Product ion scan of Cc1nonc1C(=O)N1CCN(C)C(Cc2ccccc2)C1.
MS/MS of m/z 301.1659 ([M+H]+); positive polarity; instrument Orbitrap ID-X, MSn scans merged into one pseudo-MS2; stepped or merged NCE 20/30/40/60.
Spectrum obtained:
peaks = {58.0651: 22, 91.0541: 25, 111.0552: 19, 117.0698: 25, 152.0818: 38, 244.1445: 100, 260.1394: 16, 301.1660: 70}
